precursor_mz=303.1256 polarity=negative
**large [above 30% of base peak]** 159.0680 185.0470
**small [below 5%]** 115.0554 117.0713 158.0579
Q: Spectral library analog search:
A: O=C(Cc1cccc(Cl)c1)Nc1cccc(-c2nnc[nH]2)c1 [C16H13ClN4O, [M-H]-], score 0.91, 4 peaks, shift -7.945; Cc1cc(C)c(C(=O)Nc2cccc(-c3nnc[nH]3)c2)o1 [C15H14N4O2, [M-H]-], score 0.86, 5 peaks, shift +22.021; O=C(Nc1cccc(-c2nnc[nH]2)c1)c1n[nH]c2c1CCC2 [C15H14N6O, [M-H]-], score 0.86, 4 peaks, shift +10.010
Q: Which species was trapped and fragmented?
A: [M-H]-
Q: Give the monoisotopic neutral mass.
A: 304.1324
Q: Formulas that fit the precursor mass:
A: C12H21ClF4N2 (-0.2 ppm), C18H16N4O (+1.5 ppm), C14H21FO6 (+2.2 ppm), C9H23Cl2FN6 (-5.4 ppm); 35 CHNOPSFCl formulas within 10 ppm
Q: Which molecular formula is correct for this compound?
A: C18H16N4O
Q: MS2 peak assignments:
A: 185.0470 C9H5N4O-, 159.0680 C8H7N4-, 117.0713 C9H9-
Q: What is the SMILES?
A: O=C(Nc1cc(-c2ccncc2)n[nH]1)C1(c2ccccc2)CC1
Q: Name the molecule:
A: 1-phenyl-N-[3-(pyridin-4-yl)-1H-pyrazol-5-yl]cyclopropane-1-carboxamide
Q: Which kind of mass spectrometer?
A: Bruker timsTOF Pro 2
Q: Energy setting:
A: 40 eV
Q: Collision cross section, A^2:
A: 179.2
